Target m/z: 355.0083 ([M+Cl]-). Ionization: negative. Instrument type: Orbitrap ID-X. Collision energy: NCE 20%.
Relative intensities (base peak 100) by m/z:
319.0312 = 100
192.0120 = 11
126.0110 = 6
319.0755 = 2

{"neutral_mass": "320.0386", "formula": "C15H13ClN2O2S", "precursor_ion": "C15H13Cl2N2O2S-", "fragments": "319.0312 C15H12ClN2O2S-, 192.0120 C9H6NO2S-, 126.0110 C6H5ClN-", "neutral_losses": "ClH (hydrogen chloride) to 319.0312", "smiles": "S=C(NCc1ccc2c(c1)OCO2)Nc1ccc(Cl)cc1"}
